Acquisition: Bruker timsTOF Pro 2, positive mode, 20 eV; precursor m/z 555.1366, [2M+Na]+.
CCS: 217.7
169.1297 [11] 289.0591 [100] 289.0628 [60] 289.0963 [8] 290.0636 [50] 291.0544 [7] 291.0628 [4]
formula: C12H14N2O3S
